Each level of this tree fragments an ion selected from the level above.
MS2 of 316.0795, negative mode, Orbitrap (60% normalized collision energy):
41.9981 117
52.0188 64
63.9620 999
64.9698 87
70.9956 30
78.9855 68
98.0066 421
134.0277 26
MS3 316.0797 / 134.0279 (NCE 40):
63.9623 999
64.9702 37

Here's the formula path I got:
C12H18N3O3S2-, minus C8H10N2OS gives C4H8NO2S-
1. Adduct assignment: [M-H]-
2. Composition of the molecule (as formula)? C12H19N3O3S2
3. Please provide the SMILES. C1CN(C(=O)NC(CC)c2nc(C)cs2)CCS1(=O)=O
